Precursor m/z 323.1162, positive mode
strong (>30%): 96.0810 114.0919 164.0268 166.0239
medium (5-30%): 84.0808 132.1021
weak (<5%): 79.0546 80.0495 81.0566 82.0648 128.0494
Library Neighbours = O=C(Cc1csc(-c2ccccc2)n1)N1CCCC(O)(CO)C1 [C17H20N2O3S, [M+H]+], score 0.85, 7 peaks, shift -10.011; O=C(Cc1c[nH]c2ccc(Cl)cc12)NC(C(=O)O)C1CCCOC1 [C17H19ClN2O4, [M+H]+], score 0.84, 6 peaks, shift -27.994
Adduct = [M+H]+
Formula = C16H19ClN2O3
Smiles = O=C(Cc1c[nH]c2cccc(Cl)c12)N1CCCC(O)(CO)C1
Name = 2-(4-chloro-1H-indol-3-yl)-1-[3-hydroxy-3-(hydroxymethyl)piperidin-1-yl]ethan-1-one
Instrument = Bruker timsTOF Pro 2
Collision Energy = 40 eV
Ccs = 171.4
